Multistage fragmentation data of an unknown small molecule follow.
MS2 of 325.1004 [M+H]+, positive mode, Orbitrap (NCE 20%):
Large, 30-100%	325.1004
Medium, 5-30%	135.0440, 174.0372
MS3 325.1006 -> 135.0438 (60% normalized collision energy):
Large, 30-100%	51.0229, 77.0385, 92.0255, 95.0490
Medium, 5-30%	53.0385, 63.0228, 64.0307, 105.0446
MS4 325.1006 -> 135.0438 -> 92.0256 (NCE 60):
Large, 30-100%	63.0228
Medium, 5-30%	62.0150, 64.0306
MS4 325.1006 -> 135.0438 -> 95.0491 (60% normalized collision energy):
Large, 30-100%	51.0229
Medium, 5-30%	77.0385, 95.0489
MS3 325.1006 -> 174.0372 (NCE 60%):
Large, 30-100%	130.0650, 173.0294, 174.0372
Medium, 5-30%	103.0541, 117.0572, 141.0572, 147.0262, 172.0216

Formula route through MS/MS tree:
C18H17N2O2S+ -(C10H10N2S)-> C8H7O2+ -(C2H3O)-> C6H4O+
C18H17N2O2S+ -(C10H10N2S)-> C8H7O2+ -(C2O)-> C6H7O+
C18H17N2O2S+ -(C8H9NO2)-> C10H8NS+
{"formula": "C18H16N2O2S", "smiles": "c1ccc(-c2ncccc2CNC(=O)c2ccccc2OC)s1"}
